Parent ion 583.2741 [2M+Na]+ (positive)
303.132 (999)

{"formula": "C14H20N2O4", "instrument": "Bruker timsTOF Pro 2", "collision_energy": "40 eV", "ccs": "236.7"}
